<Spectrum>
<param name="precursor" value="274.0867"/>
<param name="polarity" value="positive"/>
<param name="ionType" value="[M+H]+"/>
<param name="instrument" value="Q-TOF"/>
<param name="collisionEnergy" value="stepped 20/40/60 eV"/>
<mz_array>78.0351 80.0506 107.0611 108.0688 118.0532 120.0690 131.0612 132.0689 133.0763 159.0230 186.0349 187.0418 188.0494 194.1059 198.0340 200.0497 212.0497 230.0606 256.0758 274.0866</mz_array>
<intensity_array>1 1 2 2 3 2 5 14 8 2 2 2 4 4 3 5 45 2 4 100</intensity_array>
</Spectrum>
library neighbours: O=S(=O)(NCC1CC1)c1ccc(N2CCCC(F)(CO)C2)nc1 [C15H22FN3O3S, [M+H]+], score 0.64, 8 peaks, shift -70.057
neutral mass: 273.0783
candidate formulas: C10H13ClFN5O (+0.6 ppm), C10H15N3O4S (+4.0 ppm), C8H12FN7OS (-5.1 ppm), C8H17FNO6P (+6.1 ppm); 32 CHNOPSFCl formulas within 10 ppm
formula: C10H15N3O4S
rdbe: 5
smiles: CN(c1ccc(S(N)(=O)=O)cn1)C1COCC1O
